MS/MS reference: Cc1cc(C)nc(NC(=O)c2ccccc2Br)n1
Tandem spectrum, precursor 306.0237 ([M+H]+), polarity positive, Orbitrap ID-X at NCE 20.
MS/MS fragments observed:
125.0706:13, 182.9439:19 C7H4BrO+, 288.0131:12 C13H11BrN3+, 306.0236:100 C13H13BrN3O+
